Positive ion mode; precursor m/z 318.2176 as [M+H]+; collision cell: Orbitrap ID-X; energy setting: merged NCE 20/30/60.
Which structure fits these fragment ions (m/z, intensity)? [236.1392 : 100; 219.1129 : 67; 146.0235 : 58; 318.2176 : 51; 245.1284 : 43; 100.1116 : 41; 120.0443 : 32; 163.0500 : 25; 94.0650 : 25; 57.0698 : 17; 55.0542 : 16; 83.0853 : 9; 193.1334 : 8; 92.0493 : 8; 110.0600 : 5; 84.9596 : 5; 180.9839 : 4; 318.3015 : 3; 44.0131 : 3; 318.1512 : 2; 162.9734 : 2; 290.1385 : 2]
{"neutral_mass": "317.2103", "precursor_ion": "C18H28N3O2+", "diagnostic_ions": "57.0698 = butyl cation", "formula": "C18H27N3O2", "groups": "amide, urea, benzene ring", "smiles": "CCCCNC(=O)c1cccc(NC(=O)NC2CCCCC2)c1", "name": "N-butyl-3-{[(cyclohexylamino)carbonyl]amino}benzamide"}
